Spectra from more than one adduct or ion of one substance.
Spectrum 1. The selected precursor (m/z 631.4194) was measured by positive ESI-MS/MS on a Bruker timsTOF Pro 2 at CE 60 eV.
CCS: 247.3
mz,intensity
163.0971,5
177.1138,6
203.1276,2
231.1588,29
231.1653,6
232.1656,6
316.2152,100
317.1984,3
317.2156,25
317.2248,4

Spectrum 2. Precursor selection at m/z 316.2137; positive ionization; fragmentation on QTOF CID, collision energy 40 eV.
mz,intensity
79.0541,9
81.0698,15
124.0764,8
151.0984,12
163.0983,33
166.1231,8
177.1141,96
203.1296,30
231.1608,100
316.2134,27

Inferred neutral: 315.2061 from 631.4194 as [2M+H]+, 315.2064 from 316.2137 as [M+H]+
Q: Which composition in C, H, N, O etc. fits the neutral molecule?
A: C17H25N5O
Q: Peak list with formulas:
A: from the [M+H]+ precursor, 231.1608 C13H19N4+, 203.1296 C11H15N4+, 177.1141 C9H13N4+, 163.0983 C8H11N4+, 81.0698 C6H9+
Q: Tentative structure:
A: C1(N2CCCC2=O)CCCN(c2cc(NC3CC3)ncn2)CC1
